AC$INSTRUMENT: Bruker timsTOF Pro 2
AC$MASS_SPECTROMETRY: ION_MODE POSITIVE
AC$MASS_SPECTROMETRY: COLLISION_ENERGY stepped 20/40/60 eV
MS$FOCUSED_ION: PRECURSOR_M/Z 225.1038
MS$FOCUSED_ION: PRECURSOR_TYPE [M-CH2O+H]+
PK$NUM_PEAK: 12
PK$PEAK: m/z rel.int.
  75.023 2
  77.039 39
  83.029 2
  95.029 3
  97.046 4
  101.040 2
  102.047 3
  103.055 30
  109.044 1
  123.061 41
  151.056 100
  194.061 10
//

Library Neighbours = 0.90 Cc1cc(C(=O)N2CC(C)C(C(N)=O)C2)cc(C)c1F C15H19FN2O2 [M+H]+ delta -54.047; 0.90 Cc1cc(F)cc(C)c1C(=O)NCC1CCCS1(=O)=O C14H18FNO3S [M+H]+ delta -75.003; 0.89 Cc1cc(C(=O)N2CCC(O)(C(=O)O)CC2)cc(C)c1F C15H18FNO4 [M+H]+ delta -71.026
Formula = C12H15FN2O3
Smiles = CNC(=O)NCCc1cc(F)cc2c1OCOC2
